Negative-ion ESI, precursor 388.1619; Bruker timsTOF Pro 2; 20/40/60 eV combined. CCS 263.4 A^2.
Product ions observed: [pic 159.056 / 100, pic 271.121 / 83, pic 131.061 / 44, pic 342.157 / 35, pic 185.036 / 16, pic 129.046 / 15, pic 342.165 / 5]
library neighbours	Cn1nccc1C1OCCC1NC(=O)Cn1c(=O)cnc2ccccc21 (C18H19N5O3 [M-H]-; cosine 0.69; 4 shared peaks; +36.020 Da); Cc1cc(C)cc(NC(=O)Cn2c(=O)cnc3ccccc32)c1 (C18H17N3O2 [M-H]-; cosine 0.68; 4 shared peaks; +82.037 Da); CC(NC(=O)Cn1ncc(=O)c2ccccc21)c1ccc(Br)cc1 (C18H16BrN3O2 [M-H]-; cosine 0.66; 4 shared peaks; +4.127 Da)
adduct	[M+HCOO]-
candidate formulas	C17H21N5O3 (-2.2 ppm), C13H25N7S2 (+7.0 ppm), C11H23F2N5O5 (-8.8 ppm); 41 CHNOPSFCl formulas within 10 ppm
formula	C17H21N5O3
fragments	271.121 C14H15N4O2-; 159.056 C9H7N2O-; 131.061 C8H7N2-
smiles	CCNC(=O)N1CCN(C(=O)Cn2c(=O)cnc3ccccc32)CC1
